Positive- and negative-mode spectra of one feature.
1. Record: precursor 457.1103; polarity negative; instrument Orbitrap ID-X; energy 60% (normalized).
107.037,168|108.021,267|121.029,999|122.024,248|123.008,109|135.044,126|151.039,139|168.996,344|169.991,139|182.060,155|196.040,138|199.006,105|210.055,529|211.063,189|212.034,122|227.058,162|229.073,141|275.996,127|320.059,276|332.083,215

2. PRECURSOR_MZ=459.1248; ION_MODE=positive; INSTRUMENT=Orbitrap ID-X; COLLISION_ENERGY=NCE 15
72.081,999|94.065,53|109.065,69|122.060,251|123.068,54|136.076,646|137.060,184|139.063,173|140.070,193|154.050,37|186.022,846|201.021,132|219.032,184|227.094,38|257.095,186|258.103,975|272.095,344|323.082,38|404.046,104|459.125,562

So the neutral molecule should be 458.1176 from 457.1103 as [M-H]-, 458.1175 from 459.1248 as [M+H]+.
Question: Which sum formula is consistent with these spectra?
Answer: C19H26N2O7S2
Question: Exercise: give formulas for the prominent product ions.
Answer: from the [M+H]+ precursor, 258.103 C11H18N2O3S+; 257.095 C11H17N2O3S+; 186.022 C7H8NO3S+; 122.060 C7H8NO+; 72.081 C4H10N+
Question: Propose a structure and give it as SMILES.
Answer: CCN(CC)S(=O)(=O)c1ccc(OC)c(NS(=O)(=O)c2cc(OC)ccc2OC)c1
